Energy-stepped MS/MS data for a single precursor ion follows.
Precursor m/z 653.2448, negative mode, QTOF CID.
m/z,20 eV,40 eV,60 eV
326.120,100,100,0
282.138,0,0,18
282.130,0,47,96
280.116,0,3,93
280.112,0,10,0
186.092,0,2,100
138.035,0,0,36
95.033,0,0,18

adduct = [2M-H]-
fragments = 282.130 C18H17FNO-, 186.092 C12H12NO-, 138.035 C10H4N-
formula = C19H18FNO3
smiles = c1cc(C(=O)N2CCC(c3ccccc3C(=O)O)CC2)ccc1F
